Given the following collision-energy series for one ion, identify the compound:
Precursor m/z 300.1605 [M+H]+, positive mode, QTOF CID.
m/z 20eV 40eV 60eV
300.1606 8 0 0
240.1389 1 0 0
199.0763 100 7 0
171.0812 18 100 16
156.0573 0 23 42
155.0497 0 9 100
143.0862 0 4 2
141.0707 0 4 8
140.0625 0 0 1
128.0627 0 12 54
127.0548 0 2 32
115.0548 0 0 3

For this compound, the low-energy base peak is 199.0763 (C13H11O2+) and the high-energy base peak is 155.0497 (C11H7O+).
formula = C18H21NO3
smiles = COC(=O)C(NC1CCCOC1)c1ccc2ccccc2c1
